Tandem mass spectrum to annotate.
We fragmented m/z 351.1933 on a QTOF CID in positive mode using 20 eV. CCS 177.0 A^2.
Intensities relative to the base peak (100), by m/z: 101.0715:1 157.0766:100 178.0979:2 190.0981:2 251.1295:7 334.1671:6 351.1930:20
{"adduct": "[M+H]+", "precursor_ion": "C19H23N6O+", "fragments": "334.1671 C19H20N5O+, 251.1295 C15H15N4+, 157.0766 C10H9N2+", "neutral_losses": "H3N (ammonia) to 334.1671", "formula": "C19H22N6O", "rdbe": "12", "groups": "lactam; secondary amine; benzene ring; pyrazole", "smiles": "Cn1nccc1C1NC(=O)CCC1NCc1ccc(-n2cccn2)cc1"}
